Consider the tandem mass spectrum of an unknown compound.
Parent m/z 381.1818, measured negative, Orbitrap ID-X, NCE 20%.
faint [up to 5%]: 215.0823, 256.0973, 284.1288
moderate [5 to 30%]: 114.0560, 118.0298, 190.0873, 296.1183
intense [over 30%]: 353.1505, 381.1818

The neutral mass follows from [M-H]- as 381.1818 + 1.0073 = 382.1891 Da.
There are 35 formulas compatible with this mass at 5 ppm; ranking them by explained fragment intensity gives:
C22H26N2O4 -0.5 ppm, 96%
C17H27ClN6O2 +1.8 ppm, 96%
C15H26N8O2S -2.3 ppm, 94%
C13H28FN6O4P -0.8 ppm, 82%
Candidate C22H26N2O4 preferred (-0.5 ppm, RDBE 11); candidates such as C17H27ClN6O2 achieve the same coverage only with more heteroatom kinds.
Assign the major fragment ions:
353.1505 C20H21N2O4-, loss of ethylene (C2H4)
215.0823 C12H11N2O2-, loss of C10H14O2
190.0873 C11H12NO2-, loss of C11H13NO2
118.0298 C7H4NO-, loss of C15H21NO3
Assigned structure C(Cc1ccc(O)cc1)NC(=O)C1CCCN1C(=O)c1ccccc1OCC; molecular formula C22H26N2O4.
